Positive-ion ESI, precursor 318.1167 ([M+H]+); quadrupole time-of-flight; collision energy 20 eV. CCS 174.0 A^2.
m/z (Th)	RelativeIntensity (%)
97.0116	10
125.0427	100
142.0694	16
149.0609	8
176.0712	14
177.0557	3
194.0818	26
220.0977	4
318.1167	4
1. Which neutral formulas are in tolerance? C17H19NO3S (+2.7 ppm), C9H16ClN9O2 (-6.7 ppm), C10H19F3N3O3P (-6.9 ppm), C11H19ClF3N3O2 (-7.5 ppm); 48 CHNOPSFCl formulas within 10 ppm
2. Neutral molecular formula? C17H19NO3S
3. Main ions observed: 220.0977 C12H14NO3+; 194.0818 C10H12NO3+; 176.0712 C10H10NO2+; 149.0609 C9H9O2+; 142.0694 C7H12NS+; 125.0427 C7H9S+; 97.0116 C5H5S+
4. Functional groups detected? carboxylic acid; amide; benzene ring; thiophene
5. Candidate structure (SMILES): CC(Cc1cccs1)NC(=O)CCc1ccc(C(=O)O)cc1
